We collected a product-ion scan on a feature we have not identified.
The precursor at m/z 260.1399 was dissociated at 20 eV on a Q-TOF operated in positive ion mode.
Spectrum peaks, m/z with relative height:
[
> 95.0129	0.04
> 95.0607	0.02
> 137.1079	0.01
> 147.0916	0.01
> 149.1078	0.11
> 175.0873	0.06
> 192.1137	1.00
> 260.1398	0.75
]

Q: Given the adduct [M+H]+, what is the neutral mass? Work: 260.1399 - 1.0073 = 259.1326 Da.
Formula: C14H17N3O2, +2.1 ppm, RDBE 8 (one of 12 candidates at 10 ppm).
Annotated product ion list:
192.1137 C10H14N3O+, loss of C4H4O
175.0873 C10H11N2O+, loss of C4H7NO
149.1078 C9H13N2+, loss of C5H5NO2
95.0129 C5H3O2+, loss of C9H15N3
Pieces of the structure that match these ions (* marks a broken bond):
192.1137 *C(=O)N1CCCC(c2cc(C)[nH]n2)C1
149.1078 *CCCC(C*)c1cc(C)[nH]n1
95.0129 *C(=O)c1ccco1
Conclusion: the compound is Cc1cc(C2CCCN(C(=O)c3ccco3)C2)n[nH]1, formula C14H17N3O2.
